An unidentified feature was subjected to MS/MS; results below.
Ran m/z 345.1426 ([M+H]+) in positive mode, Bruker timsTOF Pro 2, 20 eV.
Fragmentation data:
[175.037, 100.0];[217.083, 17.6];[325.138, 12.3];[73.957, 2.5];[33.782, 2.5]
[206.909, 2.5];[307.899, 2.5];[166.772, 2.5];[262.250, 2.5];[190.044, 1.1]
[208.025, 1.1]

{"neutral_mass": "344.1348", "precursor_ion": "C16H20F3N2O3+", "fragments": "325.138 C16H19F2N2O3+, 217.083 C11H12F3O+, 175.037 C8H6F3O+", "neutral_losses": "FH (hydrogen fluoride) to 325.138", "formula": "C16H19F3N2O3", "rdbe": "7", "groups": "amide, lactam, benzene ring, trifluoromethyl", "smiles": "CC(C)Oc1ccc(CNC(=O)C2CCC(=O)N2)c(C(F)(F)F)c1"}
